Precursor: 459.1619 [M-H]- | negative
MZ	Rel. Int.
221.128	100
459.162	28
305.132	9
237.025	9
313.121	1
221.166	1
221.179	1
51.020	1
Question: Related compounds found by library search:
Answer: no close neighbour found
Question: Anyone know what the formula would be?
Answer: C23H29ClN4O2S
Question: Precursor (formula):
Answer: C23H28ClN4O2S-
Question: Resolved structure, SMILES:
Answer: Cc1ncc(Cl)cc1NCc1ccc(C(=O)NC(CC2CCCC2)C(=O)NC2CC2)s1
Question: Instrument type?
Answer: Orbitrap ID-X
Question: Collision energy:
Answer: NCE 20
